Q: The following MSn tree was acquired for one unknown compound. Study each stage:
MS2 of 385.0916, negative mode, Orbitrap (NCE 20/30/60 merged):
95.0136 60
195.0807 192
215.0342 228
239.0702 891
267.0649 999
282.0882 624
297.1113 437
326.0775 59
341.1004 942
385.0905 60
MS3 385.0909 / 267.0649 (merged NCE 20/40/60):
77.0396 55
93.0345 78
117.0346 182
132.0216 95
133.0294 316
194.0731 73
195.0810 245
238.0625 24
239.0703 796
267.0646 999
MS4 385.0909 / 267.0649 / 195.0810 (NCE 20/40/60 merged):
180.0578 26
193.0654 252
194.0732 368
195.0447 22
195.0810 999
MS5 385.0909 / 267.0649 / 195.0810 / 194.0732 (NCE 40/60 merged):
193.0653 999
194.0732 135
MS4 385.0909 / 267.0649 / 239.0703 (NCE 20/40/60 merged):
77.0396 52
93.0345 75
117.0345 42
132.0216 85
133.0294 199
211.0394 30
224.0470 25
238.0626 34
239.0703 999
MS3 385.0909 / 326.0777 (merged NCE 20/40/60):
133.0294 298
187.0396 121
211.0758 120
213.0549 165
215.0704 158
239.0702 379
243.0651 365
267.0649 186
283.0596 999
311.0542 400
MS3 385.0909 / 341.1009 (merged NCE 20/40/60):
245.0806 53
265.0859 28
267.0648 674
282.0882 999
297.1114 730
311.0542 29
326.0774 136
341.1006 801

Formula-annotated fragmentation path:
C20H17O8-, minus C4H6O4 gives C16H11O4-, minus C2O3 gives C14H11O-, minus H gives C14H10O-
C20H17O8-, minus C4H6O4 gives C16H11O4-, minus CO gives C15H11O3-
C20H17O8-, minus C2H3O2 gives C18H14O6-
C20H17O8-, minus CO2 gives C19H17O6-
Anyone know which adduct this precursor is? [M-H]-
Best-fit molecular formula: C20H18O8
Chemical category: Benzene and substituted derivatives / Biphenyls and derivatives
Proposed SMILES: COc1cc(C2=CC(=O)OC2CC(=O)O)c(OC)c(O)c1-c1ccc(O)cc1
So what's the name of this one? 2-[3-[3-hydroxy-4-(4-hydroxyphenyl)-2,5-dimethoxyphenyl]-5-oxo-2H-furan-2-yl]acetic acid
